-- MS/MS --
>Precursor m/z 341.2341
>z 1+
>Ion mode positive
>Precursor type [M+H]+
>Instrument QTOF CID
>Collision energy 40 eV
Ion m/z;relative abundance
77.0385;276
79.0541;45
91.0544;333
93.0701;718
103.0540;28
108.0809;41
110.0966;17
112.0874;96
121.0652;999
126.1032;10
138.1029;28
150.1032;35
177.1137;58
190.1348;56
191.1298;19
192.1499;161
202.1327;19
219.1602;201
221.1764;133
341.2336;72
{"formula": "C20H28N4O", "smiles": "CC(C)c1n[nH]c(C2CN(Cc3ccc(CO)cc3)CC2C2CC2)n1"}
